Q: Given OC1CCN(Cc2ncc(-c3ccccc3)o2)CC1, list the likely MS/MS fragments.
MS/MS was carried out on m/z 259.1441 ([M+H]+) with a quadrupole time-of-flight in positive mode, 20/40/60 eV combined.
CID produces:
[77.0395,10] | [96.0816,2] | [103.0552,62] | [105.0345,8] | [114.0922,100] | [158.0608,89] | [259.1451,45]
Ion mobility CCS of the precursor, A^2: 164.5
